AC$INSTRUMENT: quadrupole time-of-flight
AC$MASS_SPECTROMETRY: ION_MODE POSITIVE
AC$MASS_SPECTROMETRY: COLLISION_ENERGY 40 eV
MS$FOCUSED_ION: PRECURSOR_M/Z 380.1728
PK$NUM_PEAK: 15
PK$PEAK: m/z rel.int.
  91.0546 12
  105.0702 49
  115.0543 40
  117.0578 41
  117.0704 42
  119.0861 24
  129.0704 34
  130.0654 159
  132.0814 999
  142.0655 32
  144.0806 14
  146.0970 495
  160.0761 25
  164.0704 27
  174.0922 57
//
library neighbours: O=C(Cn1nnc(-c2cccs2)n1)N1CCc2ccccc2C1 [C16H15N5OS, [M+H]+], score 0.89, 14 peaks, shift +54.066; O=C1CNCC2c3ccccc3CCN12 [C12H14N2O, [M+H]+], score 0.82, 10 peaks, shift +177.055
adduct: [M+H]+
candidate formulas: C19H26ClN3O3 (-2.0 ppm), C20H21N5O3 (+2.9 ppm), C15H27FN3O5P (-4.5 ppm); 76 CHNOPSFCl formulas within 10 ppm
formula: C20H21N5O3
groups: amide; methoxy; benzene ring
smiles: COc1ccc(-c2nnn(CC(=O)N3CCc4ccccc4C3)n2)cc1OC
